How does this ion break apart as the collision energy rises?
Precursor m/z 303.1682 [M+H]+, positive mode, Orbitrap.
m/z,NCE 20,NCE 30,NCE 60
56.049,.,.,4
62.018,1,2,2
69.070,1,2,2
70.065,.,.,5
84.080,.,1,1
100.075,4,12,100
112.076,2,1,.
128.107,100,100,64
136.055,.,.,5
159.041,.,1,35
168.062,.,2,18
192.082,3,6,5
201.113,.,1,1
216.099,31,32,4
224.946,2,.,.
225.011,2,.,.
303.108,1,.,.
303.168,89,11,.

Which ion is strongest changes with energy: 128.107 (C7H14NO+) at the low end, 100.075 (C5H10NO+) at the high end.
Interpreted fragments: 216.099 C11H13F3N+; 168.062 C9H8F2N+; 159.041 C8H6F3+; 128.107 C7H14NO+; 100.075 C5H10NO+. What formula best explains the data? C15H21F3N2O. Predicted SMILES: FC(F)(F)c1ccccc1CNCCCN1CCOCC1.
